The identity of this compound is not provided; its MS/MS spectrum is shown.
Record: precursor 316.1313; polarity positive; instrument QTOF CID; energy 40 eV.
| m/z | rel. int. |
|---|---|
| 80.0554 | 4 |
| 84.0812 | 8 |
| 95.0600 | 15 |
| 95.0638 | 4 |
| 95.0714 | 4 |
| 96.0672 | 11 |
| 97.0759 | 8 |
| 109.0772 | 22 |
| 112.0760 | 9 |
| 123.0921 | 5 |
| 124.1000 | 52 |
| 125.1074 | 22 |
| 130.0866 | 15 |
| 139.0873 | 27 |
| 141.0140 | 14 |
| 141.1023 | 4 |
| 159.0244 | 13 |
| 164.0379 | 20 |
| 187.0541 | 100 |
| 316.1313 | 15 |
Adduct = [M+H]+
Fragments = 187.0541 C7H11N2O2S+; 125.1074 C7H13N2+; 124.1000 C7H12N2+
Diagnostic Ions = 84.0812 = tetrahydropyridinium (piperidine type)
Formula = C13H21N3O4S
Groups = carboxylic acid, sulfonamide, piperidine, pyrazole
Smiles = CCn1nc(C)c(S(=O)(=O)N2CCC(C(=O)O)CC2)c1C
